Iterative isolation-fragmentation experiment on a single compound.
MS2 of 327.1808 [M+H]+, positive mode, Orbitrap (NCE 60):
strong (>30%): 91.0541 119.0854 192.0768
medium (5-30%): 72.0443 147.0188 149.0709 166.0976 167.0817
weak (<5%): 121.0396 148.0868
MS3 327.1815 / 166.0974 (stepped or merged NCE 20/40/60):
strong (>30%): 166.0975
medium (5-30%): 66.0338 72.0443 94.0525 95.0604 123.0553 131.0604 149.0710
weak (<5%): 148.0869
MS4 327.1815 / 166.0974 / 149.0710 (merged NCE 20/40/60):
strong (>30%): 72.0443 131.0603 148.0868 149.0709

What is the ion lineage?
C18H23N4O2+, minus C10H11NO gives C8H12N3O+, minus H3N gives C8H9N2O+
{"formula": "C18H22N4O2", "smiles": "C(C)(C)(NC(=O)Nc1cc(C(=O)N(C)C)ccn1)c1ccccc1"}
